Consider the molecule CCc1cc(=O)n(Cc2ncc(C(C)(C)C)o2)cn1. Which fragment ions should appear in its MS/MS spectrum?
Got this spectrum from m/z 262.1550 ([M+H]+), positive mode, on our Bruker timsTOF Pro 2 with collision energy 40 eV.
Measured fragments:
68.0498 Th, 0.11
77.0391 Th, 0.07
79.0544 Th, 0.19
80.0499 Th, 0.10 = C5H6N+
81.0576 Th, 0.20 = C5H7N+
94.0658 Th, 0.28 = C6H8N+
96.0814 Th, 1.00 = C6H10N+
138.0922 Th, 0.11 = C8H12NO+
CCS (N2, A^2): 169.6
